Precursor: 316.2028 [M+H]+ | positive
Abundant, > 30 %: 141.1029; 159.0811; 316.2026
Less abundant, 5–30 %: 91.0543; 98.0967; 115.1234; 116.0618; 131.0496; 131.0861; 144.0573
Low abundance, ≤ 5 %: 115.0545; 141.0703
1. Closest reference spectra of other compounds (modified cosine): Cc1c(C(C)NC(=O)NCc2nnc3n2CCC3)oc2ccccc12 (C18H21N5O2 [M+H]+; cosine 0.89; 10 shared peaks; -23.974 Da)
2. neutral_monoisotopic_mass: 315.1947
3. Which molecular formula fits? C18H25N3O2
4. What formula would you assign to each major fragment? 159.0811 C11H11O+; 141.1029 C7H13N2O+; 115.1234 C6H15N2+
5. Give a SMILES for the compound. C1CC(NC(=O)NC(C)c2oc3ccccc3c2C)CCN1C
6. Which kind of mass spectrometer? Bruker timsTOF Pro 2
7. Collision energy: stepped 20/40/60 eV
8. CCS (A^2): 176.3
